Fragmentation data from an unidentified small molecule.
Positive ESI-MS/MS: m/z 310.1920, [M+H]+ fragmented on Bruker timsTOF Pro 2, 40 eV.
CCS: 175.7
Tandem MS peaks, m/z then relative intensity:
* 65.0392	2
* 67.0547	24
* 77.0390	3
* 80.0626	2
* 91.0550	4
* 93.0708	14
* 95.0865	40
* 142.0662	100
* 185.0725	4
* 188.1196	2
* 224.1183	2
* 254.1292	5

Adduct [M+H]+ -> M = 310.1920 - 1.0073 = 309.1847 Da
Of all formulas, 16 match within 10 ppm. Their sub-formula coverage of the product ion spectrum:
C19H23N3O +2.0 ppm, 100%
C9H21F2N9O +3.3 ppm, 94%
C17H28NO2P -3.4 ppm, 47%
C9H24FN9S -3.9 ppm, 93%
C12H20FN9 +7.0 ppm, 100%
Fragment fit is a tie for C19H23N3O and C12H20FN9. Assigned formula C19H23N3O (+2.0 ppm, RDBE 10).
Top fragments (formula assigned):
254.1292 C15H16N3O+, loss of C4H8
185.0725 C11H9N2O+, loss of C8H15N
142.0662 C10H8N+, loss of C9H16N2O
95.0865 C7H11+, loss of C12H13N3O
93.0708 C7H9+, loss of C12H15N3O
91.0550 C7H7+, loss of C12H17N3O; benzyl/tropylium
67.0547 C5H7+, loss of C14H17N3O
Correct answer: CN(C(=O)NCc1cccc2cccnc12)C(C1CC1)C1CC1 with formula C19H23N3O
